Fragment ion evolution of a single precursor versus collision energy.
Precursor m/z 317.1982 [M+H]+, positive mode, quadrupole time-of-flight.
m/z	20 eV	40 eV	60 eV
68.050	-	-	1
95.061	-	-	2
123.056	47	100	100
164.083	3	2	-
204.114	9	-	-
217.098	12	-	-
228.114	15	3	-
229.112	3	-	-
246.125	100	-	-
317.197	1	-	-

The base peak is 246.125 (C13H16N3O2+) when the collision energy is low and 123.056 (C6H7N2O+) when it is high.
{"formula": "C17H24N4O2", "smiles": "Cc1ccc(C(CNC(=O)c2nn(C)cc2C)N2CCCC2)o1", "name": "1,4-dimethyl-N-[2-(5-methylfuran-2-yl)-2-(pyrrolidin-1-yl)ethyl]-1H-pyrazole-3-carboxamide"}
